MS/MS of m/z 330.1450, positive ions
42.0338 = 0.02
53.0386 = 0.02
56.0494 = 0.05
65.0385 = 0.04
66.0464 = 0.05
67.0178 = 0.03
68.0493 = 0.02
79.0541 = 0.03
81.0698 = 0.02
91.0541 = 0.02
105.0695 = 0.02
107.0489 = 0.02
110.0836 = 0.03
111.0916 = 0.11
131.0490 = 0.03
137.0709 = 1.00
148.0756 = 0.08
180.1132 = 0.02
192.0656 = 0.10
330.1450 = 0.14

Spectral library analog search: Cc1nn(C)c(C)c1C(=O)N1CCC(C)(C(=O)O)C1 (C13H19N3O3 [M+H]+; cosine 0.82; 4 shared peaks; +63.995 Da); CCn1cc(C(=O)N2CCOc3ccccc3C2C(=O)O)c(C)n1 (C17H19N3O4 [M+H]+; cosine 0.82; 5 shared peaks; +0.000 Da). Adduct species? [M+H]+. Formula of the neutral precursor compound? C17H19N3O4. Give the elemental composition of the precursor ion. C17H20N3O4+. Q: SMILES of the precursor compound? Cc1nn(C)c(C)c1C(=O)N1CCOc2ccccc2C1C(=O)O. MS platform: Orbitrap ID-X, MSn scans merged into one pseudo-MS2. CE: stepped or merged NCE 20/30/40/60.
